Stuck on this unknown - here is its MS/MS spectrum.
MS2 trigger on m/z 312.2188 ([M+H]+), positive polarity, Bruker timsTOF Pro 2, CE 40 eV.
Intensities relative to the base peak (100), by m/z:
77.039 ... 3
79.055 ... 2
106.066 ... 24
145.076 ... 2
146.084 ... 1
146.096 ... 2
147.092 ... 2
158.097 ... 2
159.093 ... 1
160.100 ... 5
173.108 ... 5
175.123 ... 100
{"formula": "C18H25N5", "smiles": "Cc1ccc(CNc2ccnc(C(C)C)n2)c(N2CCCC2)n1", "name": "N-{[6-methyl-2-(pyrrolidin-1-yl)pyridin-3-yl]methyl}-2-(propan-2-yl)pyrimidin-4-amine"}
